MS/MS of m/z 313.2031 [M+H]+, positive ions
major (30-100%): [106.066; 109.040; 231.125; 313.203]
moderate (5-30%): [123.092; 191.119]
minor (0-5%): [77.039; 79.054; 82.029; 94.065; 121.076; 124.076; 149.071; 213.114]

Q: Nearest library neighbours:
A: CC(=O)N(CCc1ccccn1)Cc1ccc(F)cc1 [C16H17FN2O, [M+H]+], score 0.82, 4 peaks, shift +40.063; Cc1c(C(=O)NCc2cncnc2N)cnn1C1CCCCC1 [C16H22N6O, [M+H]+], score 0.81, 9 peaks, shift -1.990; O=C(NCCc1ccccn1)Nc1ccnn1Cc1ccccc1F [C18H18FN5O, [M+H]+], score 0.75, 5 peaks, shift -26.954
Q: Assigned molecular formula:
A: C18H24N4O
Q: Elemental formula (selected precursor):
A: C18H25N4O+
Q: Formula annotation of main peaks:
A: 231.125 C12H15N4O+, 191.119 C11H15N2O+, 123.092 C7H11N2+, 109.040 C5H5N2O+, 106.066 C7H8N+
Q: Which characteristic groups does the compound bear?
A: amide; pyridine; pyrazole
Q: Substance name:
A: 1-cyclohexyl-5-methyl-N-[(6-methylpyridin-3-yl)methyl]-1H-pyrazole-4-carboxamide
Q: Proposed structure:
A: Cc1ccc(CNC(=O)c2cnn(C3CCCCC3)c2C)cn1
Q: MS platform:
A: Bruker timsTOF Pro 2
Q: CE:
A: stepped 20/40/60 eV
Q: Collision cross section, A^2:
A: 189.5
